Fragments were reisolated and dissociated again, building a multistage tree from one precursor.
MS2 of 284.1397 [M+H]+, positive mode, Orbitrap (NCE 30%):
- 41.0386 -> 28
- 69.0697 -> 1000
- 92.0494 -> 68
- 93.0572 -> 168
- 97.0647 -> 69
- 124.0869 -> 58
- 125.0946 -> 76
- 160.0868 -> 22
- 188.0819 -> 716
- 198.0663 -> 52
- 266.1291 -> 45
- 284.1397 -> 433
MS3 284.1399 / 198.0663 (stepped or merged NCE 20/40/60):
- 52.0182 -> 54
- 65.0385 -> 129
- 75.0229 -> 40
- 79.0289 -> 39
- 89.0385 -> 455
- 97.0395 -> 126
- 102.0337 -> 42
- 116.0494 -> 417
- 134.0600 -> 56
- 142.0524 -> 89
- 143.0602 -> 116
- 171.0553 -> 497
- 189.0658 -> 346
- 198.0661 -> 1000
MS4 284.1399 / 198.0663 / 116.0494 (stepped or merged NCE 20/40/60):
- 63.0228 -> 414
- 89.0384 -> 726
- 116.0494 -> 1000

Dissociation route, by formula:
C16H18N3O2+, minus C5H10O gives C11H8N3O+, minus C3H2N2O gives C8H6N+
1. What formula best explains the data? C16H17N3O2
2. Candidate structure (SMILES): O=C(Nc1ccc(Oc2cnccn2)cc1)C1CCCC1
